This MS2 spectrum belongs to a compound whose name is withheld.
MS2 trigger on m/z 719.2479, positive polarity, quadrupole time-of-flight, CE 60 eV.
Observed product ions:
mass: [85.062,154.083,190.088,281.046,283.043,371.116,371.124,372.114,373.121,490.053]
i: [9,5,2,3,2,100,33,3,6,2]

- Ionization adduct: [2M+Na]+
- Formula: C18H18F2N2O3
- Output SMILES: C#CC(NC(=O)C1CC(=O)N(c2ccc(F)c(F)c2)C1)C1CCCO1
